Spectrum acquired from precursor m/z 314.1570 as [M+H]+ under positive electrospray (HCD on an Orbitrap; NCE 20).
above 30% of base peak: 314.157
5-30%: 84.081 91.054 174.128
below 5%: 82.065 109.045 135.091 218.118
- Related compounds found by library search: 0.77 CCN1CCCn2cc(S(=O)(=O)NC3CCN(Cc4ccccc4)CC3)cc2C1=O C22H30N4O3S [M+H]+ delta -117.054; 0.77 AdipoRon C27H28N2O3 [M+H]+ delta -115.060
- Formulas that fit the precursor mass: C9H21F2N7OS (+0.3 ppm), C19H23NOS (-1.0 ppm), C11H27N3O3S2 (+1.1 ppm), C13H22F3NO4 (-1.2 ppm), C16H21F2NO3 (+2.5 ppm); 12 CHNOPSFCl formulas within 5 ppm
- Based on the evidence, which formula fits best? C19H23NOS
- Which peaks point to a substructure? 91.054 = benzyl/tropylium, 84.081 = tetrahydropyridinium (piperidine type)
- Enter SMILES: CSc1ccc(OC2CCN(Cc3ccccc3)CC2)cc1
